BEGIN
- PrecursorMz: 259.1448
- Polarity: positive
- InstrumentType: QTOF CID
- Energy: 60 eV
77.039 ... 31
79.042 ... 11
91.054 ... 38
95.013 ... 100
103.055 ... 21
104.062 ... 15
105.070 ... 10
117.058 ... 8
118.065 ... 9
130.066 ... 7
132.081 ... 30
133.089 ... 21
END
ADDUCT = [M+H-H2O]+
FORMULA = C15H20N2O3
GROUPS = amide, tertiary amine, benzene ring, morpholine
SMILES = CC1OCCN(Cc2ccc3c(c2)CCO3)C1C(N)=O
